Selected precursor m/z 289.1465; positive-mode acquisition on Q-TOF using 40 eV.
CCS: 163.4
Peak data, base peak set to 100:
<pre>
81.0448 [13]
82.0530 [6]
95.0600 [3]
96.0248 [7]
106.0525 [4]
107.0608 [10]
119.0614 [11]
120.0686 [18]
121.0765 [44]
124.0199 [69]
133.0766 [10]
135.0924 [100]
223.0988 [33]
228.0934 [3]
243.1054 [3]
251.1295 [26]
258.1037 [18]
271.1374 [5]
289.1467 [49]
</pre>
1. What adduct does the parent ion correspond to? [M+H]+
2. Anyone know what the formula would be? C15H17FN4O
3. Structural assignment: CN(CC1CCn2ccnc2C1)C(=O)c1ccncc1F
4. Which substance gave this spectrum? 3-fluoro-N-({5H,6H,7H,8H-imidazo[1,2-a]pyridin-7-yl}methyl)-N-methylpyridine-4-carboxamide
